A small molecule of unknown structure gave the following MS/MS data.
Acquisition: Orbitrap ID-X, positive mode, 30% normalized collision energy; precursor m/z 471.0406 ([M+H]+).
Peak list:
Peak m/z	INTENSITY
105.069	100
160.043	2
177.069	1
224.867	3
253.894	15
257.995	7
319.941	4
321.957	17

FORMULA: C19H23BrN2O3S2
NAME: 1-[(5-BROMOTHIOPHEN-2-YL)SULFONYL]-4-METHYL-N-[(2-METHYLPHENYL)METHYL]PIPERIDINE-4-CARBOXAMIDE
SMILES: CC1(C(=O)NCc2ccccc2C)CCN(S(=O)(=O)c2ccc(Br)s2)CC1
